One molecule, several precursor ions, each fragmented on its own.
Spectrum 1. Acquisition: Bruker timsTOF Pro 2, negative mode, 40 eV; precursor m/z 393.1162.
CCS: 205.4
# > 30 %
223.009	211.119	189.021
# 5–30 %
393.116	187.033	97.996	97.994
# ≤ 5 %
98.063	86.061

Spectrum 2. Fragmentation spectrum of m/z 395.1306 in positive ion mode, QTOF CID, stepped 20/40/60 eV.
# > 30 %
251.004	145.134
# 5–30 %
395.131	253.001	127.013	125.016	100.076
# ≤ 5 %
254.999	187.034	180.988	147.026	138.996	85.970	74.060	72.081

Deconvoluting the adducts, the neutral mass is 394.1235 from 393.1162 as [M-H]-, 394.1233 from 395.1306 as [M+H]+.
1. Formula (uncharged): C18H23ClN4O2S
2. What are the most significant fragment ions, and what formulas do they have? from the [M+H]+ precursor, 251.004 C11H8ClN2OS+, 145.134 C7H17N2O+, 125.016 C7H6Cl+, 100.076 C5H10NO+, 72.081 C4H10N+
3. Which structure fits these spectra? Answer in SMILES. CN(C)CC1CN(C(=O)Nc2ncc(Cc3ccccc3Cl)s2)CCO1
